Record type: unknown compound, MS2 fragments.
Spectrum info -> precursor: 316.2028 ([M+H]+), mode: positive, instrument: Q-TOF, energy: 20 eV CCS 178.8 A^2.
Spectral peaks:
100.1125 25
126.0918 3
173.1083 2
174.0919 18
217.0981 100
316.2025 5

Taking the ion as [M+H]+, the neutral mass is 316.2028 - 1.0073 = 315.1955 Da.
My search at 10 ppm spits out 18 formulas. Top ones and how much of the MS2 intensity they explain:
C9H27FN7O2P +2.3 ppm, 98%
C18H25N3O2 +2.7 ppm, 100%
C8H23F2N9O2 +4.0 ppm, 98%
Fragment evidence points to C18H25N3O2; deviation +2.7 ppm, 8 rings plus double bonds.
Peak-by-peak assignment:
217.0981 C12H13N2O2+, loss of C6H13N
174.0919 C11H12NO+, loss of C7H14N2O
126.0918 C7H12NO+, loss of C11H14N2O
100.1125 C6H14N+, loss of C12H12N2O2
Substructures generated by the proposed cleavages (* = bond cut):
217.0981 *C(=O)NCCN1CCc2ccccc2C1=O
174.0919 *CCN1CCc2ccccc2C1=O
126.0918 *C(=O)N(CC)CC(=C)C
100.1125 *N(CC)CC(=C)C
Compound: 3-ethyl-3-(2-methylprop-2-en-1-yl)-1-[2-(1-oxo-1,2,3,4-tetrahydroisoquinolin-2-yl)ethyl]urea. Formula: C18H25N3O2. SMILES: C=C(C)CN(CC)C(=O)NCCN1CCc2ccccc2C1=O.
